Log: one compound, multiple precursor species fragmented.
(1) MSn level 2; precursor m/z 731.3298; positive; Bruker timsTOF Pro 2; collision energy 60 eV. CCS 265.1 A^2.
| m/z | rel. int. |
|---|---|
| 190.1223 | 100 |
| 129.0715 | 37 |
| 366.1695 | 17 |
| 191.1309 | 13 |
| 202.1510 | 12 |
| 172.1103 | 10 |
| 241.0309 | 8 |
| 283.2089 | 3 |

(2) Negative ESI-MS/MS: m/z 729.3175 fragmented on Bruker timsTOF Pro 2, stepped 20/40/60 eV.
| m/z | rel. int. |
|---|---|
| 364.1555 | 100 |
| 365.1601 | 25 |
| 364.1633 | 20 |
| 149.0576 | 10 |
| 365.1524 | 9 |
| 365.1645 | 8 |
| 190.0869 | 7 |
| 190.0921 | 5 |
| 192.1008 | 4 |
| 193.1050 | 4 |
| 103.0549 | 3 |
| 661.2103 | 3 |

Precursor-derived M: 365.1613 from 731.3298 as [2M+H]+; 365.1624 from 729.3175 as [2M-H]-.
1. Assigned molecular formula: C22H23NO4
2. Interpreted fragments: from the [2M+H]+ precursor, 366.1695 C22H24NO4+, 191.1309 C12H17NO+, 190.1223 C12H16NO+, 172.1103 C12H14N+, 129.0715 C10H9+
3. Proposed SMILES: O=C(O)c1ccc(CCC(=O)N2CCOC3(CCc4ccccc43)C2)cc1
